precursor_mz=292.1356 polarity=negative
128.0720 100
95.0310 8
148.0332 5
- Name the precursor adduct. [M-H]-
- Possible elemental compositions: C16H20FNO3 (+0.5 ppm), C11H20F5NO2 (+5.0 ppm), C9H17F2N7O2 (+5.8 ppm), C11H23N3O4S (+6.6 ppm), C14H20ClN5 (+7.3 ppm); 19 CHNOPSFCl formulas within 10 ppm
- Best-fit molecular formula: C16H20FNO3
- Write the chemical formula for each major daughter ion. 148.0332 C9H5FO-; 128.0720 C6H10NO2-; 95.0310 C6H4F-
- Proposed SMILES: CC(CC(=O)N1CCCCC1C(=O)O)c1ccccc1F
- Which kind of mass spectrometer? Bruker timsTOF Pro 2
- Energy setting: 40 eV
- Collision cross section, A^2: 171.1
